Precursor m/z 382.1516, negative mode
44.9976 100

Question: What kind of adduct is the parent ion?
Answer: [M+HCOO]-
Question: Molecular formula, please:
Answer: C18H19N5O2
Question: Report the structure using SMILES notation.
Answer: O=C(Cn1cccc1)N1CC(n2cc(COc3ccccc3)nn2)C1
Question: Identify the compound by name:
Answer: 1-(3-(4-(phenoxymethyl)-1H-1,2,3-triazol-1-yl)azetidin-1-yl)-2-(1H-pyrrol-1-yl)ethanone
Question: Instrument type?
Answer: Orbitrap ID-X
Question: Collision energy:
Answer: NCE 20%
